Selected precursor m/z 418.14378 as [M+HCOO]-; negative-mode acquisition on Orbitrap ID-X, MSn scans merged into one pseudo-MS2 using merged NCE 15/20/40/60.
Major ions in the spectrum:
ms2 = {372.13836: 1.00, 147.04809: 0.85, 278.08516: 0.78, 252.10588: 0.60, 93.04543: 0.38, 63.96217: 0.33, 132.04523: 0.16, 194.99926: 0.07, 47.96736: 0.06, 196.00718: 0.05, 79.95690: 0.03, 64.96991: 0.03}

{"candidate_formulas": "C11H27N5O5S2 (+0.6 ppm), C19H23N3O3S (-1.2 ppm), C19H20F5NO (-2.5 ppm), C12H29ClN5O2PS (-3.3 ppm); 42 CHNOPSFCl formulas within 5 ppm", "formula": "C19H23N3O3S", "precursor_ion": "C20H24N3O5S-", "smiles": "N(C(=O)Nc1cccc(CS(=O)(=O)C2CCCCC2)c1)c1cccnc1"}
